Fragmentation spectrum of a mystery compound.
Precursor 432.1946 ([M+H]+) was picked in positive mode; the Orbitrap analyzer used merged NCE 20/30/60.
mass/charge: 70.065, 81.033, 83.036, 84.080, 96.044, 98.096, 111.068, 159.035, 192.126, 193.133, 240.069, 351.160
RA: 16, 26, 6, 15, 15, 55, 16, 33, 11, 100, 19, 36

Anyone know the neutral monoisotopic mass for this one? 431.1879
PRECURSOR_FORMULA: C22H30N3O4S+
Assigned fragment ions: 193.133 C11H17N2O+, 159.035 C6H9NO2S+, 98.096 C6H12N+
What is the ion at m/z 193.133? C11H17N2O+
Which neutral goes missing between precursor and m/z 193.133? C11H13NO3S
Identify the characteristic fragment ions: 84.080 = tetrahydropyridinium (piperidine type)
Molecular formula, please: C22H29N3O4S
Degrees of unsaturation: 10
Superclass/class: Organic oxygen compounds > Organooxygen compounds > Ethers
Which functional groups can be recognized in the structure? amide, tertiary amine, pyridine, piperidine, furan
Name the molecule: lafutidine
2D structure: O=C(C[S+]([O-])Cc1ccco1)NCC=CCOc1cc(CN2CCCCC2)ccn1
